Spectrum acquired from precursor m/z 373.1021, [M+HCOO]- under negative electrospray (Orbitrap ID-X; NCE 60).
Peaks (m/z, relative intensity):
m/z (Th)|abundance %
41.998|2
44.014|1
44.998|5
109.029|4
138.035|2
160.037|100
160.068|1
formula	C15H15F3N2O3
groups	alcohol; urea; benzene ring; furan; trifluoromethyl
smiles	O=C(NCCC(O)c1ccco1)Nc1ccc(C(F)(F)F)cc1
